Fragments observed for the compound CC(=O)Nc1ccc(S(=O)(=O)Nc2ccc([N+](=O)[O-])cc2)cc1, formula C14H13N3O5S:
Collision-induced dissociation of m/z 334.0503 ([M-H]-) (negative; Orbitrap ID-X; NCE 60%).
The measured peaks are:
227.0693/19
198.0224/8
197.0714/17
180.0687/13
150.0557/7
137.0352/97
136.0274/100
135.0196/8
134.0608/52
133.0529/22
122.0244/8
119.0247/8
107.0373/21
92.0502/10
78.0345/9
45.9930/20
